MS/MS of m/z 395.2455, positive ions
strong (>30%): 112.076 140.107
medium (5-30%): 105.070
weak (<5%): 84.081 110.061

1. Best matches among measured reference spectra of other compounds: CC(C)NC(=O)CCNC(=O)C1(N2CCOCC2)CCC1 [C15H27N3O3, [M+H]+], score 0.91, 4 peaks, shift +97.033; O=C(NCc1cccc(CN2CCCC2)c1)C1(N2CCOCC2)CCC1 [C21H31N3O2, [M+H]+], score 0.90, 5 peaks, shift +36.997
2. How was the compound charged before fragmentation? [M+H]+
3. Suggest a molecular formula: C23H30N4O2
4. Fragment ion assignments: 140.107 C8H14NO+; 112.076 C6H10NO+; 105.070 C8H9+; 84.081 C5H10N+
5. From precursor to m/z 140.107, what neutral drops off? C15H17N3O
6. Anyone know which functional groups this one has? amide, tertiary amine, benzene ring, morpholine, imidazole
7. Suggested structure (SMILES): O=C(N1CCc2c(ncn2CCc2ccccc2)C1)C1(N2CCOCC2)CCC1
8. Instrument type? Bruker timsTOF Pro 2
9. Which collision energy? 60 eV
10. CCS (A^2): 195.2
